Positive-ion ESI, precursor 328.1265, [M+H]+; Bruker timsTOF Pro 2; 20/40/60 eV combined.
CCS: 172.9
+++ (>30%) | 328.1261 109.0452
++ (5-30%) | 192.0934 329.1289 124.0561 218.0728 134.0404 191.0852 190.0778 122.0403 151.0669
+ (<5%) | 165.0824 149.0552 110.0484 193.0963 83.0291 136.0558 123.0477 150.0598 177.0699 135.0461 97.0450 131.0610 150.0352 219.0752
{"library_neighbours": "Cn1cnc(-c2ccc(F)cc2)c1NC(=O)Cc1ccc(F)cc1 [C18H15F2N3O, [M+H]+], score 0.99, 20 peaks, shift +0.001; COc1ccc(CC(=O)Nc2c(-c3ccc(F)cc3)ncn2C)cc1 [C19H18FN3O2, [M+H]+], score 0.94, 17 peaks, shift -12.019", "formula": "C18H15F2N3O", "smiles": "Cn1cnc(-c2ccc(F)cc2)c1NC(=O)Cc1cccc(F)c1"}
